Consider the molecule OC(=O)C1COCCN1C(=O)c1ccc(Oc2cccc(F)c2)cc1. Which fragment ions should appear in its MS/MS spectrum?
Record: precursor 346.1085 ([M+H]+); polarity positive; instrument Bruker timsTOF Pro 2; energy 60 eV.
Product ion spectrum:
dominant, 30-100%	133.046, 159.061 [C11H8F+]
intermediate, 5-30%	139.055, 186.048 [C12H7FO+], 215.051 [C13H8FO2+]
